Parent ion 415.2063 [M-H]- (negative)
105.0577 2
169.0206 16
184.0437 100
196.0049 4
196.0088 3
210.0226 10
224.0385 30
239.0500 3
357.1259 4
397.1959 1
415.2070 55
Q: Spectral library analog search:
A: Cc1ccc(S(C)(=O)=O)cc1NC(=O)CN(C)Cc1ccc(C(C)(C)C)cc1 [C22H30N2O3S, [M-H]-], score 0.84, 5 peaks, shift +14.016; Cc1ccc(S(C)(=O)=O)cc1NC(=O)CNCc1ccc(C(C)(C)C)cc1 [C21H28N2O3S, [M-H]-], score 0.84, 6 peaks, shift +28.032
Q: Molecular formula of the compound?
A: C23H32N2O3S
Q: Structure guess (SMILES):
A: C(C)(C)C(NCC(=O)Nc1cc(S(C)(=O)=O)ccc1C)c1ccc(C(C)C)cc1
Q: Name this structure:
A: N-(5-methanesulfonyl-2-methylphenyl)-2-({2-methyl-1-[4-(propan-2-yl)phenyl]propyl}amino)acetamide
Q: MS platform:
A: Bruker timsTOF Pro 2
Q: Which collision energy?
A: 40 eV
Q: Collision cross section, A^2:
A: 213.8
